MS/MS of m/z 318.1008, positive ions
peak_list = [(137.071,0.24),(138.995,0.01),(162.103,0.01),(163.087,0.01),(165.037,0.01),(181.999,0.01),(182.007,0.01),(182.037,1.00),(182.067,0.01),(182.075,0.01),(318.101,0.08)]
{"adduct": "[M+H]+", "formula": "C16H16ClN3O2", "fragments": "182.037 C9H9ClNO+; 137.071 C7H9N2O+", "smiles": "O=C(NCCn1cnc(C2CC2)cc1=O)c1ccc(Cl)cc1", "instrument": "Orbitrap ID-X", "collision_energy": "NCE 20%"}
